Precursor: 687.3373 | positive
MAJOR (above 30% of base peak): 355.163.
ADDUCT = [2M+Na]+
FORMULA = C18H24N2O4
INSTRUMENT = Bruker timsTOF Pro 2
COLLISION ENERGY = 40 eV
CCS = 258.6
